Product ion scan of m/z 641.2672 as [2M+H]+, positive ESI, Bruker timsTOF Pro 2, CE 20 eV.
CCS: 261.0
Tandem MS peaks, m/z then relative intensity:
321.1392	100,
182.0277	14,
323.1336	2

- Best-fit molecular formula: C15H20N4O2S
